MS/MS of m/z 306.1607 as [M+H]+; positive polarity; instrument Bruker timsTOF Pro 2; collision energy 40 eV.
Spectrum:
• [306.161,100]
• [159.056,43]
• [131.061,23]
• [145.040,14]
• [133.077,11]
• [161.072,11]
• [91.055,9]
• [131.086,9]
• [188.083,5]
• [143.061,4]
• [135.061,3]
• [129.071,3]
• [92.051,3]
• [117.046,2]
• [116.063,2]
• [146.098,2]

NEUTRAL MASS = 305.1528
PRECURSOR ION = C19H20N3O+
FRAGMENTS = 188.083 C10H10N3O+; 161.072 C9H9N2O+; 159.056 C9H7N2O+; 145.040 C8H5N2O+; 133.077 C8H9N2+; 131.086 C10H11+; 131.061 C8H7N2+; 91.055 C7H7+
DIAGNOSTIC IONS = 91.055 = benzyl/tropylium
FORMULA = C19H19N3O
RDBE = 12
GROUPS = amide, benzene ring, pyrrolidine, imidazole
SMILES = Cn1cnc2cccc(C(=O)N3CCC(c4ccccc4)C3)c21
